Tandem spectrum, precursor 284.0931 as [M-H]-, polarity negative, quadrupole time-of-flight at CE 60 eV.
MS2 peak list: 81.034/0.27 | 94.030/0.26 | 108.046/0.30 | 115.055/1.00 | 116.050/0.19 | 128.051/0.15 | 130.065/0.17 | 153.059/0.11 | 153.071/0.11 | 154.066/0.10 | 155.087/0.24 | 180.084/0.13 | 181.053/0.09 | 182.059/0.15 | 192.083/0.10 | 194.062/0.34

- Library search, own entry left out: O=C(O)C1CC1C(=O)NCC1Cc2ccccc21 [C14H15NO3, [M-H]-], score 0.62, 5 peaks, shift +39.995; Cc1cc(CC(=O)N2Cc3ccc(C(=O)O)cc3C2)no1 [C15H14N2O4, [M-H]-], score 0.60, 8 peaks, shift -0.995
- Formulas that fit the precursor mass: C7H17FN5O4P (+0.6 ppm), C16H15NO4 (+0.9 ppm), C10H21Cl2N3O2 (-2.5 ppm), C10H24NO2PS2 (+6.2 ppm), C14H12FN5O (-7.8 ppm); 31 CHNOPSFCl formulas within 10 ppm
- What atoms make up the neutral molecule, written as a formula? C16H15NO4
- Major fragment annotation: 194.062 C13H8NO-; 130.065 C9H8N-; 128.051 C9H6N-; 116.050 C8H6N-; 115.055 C9H7-; 108.046 C6H6NO-; 94.030 C5H4NO-; 81.034 C5H5O-
- Loss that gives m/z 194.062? C3H6O3
- Enter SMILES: Cc1occc1C(=O)N1Cc2ccccc2CC1C(=O)O
